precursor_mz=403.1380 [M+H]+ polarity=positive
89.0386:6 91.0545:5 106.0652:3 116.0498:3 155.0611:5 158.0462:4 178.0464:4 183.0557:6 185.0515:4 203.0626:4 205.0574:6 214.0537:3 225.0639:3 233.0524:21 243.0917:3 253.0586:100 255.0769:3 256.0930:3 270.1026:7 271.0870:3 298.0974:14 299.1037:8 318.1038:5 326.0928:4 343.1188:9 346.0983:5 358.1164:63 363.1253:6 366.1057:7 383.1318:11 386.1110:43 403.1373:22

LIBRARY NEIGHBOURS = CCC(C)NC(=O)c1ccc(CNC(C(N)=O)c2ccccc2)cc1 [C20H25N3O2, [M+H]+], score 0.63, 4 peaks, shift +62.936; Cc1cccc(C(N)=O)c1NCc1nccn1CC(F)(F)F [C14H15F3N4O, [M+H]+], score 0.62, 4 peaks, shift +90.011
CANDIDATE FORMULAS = C14H25ClF2N4O3S (+0.8 ppm), C20H17F3N4O2 (+0.9 ppm), C10H23F5N6OS2 (+3.1 ppm), C12H22ClF3N8S (-5.4 ppm), C20H22F4O2S (+7.6 ppm); 168 CHNOPSFCl formulas within 10 ppm
FORMULA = C20H17F3N4O2
FRAGMENTS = 386.1110 C20H15F3N3O2+, 358.1164 C19H15F3N3O+, 253.0586 C12H8F3N2O+
NEUTRAL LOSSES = H3N (ammonia) to 386.1110; CH3NO (formamide (or NH3 + CO)) to 358.1164
GROUPS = amide, benzene ring, pyrazole, trifluoromethyl
SMILES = Cc1ccccc1-n1ncc(C(=O)Nc2ccc(CC(N)=O)cc2)c1C(F)(F)F
INSTRUMENT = Bruker timsTOF Pro 2
COLLISION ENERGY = stepped 20/40/60 eV
CCS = 195.6
